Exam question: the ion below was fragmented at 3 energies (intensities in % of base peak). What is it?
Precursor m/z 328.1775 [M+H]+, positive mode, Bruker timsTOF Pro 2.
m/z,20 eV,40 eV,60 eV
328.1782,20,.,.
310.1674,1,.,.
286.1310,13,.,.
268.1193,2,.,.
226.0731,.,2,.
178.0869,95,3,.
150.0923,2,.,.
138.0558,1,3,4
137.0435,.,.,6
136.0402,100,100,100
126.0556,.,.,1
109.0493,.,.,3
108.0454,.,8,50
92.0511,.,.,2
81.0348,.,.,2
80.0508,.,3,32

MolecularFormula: C17H21N5O2. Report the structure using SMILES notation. CCCOc1nc(C)ccc1C(=O)Nc1nn(C(C)C)cc1C#N. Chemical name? N-[4-cyano-1-(propan-2-yl)-1H-pyrazol-3-yl]-6-methyl-2-propoxypyridine-3-carboxamide.
